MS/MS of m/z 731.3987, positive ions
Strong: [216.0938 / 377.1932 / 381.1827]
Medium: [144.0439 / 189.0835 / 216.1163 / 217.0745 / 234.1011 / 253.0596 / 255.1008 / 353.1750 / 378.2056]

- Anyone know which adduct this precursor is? [2M+Na]+
- what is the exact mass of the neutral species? 354.2056
- Neutral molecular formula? C20H26N4O2
- Detected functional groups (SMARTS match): amide, lactam, benzene ring, pyrazole
- Enter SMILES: C(C)(C)Cn1nccc1C(=O)N1CCCNC(=O)C1Cc1ccccc1
- Which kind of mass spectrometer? Bruker timsTOF Pro 2
- Collision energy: 60 eV
- Collision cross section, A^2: 262.3
